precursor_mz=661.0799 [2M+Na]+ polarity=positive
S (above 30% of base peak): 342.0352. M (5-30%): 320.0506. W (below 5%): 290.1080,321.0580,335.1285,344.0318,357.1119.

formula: C14H13N3O2S2
instrument: Bruker timsTOF Pro 2
collision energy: 20/40/60 eV combined
ccs: 241.3
